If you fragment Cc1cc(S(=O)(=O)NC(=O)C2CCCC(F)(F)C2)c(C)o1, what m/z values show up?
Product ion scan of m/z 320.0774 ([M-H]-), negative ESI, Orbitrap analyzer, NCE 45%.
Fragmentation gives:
41.998 / 100%
63.962 / 2%
79.981 / 15%
93.034 / 14%
95.050 / 3%
105.960 / 4%
120.045 / 5%
122.061 / 3%
142.067 / 21%
156.996 / 5%
159.011 / 2%
162.073 / 4%
174.022 / 16%
181.032 / 4%
300.070 / 24%
320.077 / 15%
